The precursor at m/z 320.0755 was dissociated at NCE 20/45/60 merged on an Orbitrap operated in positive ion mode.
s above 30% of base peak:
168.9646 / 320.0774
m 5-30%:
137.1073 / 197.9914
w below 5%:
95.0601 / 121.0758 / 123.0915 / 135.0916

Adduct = [M+H]+
Formula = C15H18BrN3
Smiles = Cc1cnn(CC2CN(Cc3cccc(Br)c3)C2)c1
